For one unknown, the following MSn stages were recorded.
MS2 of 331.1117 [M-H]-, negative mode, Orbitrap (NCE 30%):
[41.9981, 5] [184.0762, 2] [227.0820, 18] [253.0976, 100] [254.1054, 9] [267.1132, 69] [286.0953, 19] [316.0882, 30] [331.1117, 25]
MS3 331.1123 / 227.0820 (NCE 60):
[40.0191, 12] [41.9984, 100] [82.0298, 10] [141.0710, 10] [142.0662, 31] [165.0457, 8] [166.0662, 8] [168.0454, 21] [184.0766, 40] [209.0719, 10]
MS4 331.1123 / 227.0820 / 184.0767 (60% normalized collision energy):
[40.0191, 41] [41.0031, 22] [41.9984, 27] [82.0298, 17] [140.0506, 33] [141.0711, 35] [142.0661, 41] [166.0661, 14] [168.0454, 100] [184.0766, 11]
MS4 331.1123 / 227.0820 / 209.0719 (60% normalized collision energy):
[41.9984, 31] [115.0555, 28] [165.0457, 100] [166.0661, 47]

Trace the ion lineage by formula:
C17H19N2O3S-, minus C4H8OS gives C13H11N2O2-, minus CHNO gives C12H10NO-
C17H19N2O3S-, minus C4H8OS gives C13H11N2O2-, minus H2O gives C13H9N2O-
1. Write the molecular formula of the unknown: C17H20N2O3S
2. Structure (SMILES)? Cc1[nH]c(=O)c(C(=O)NC(C)C[S+](C)[O-])cc1-c1ccccc1
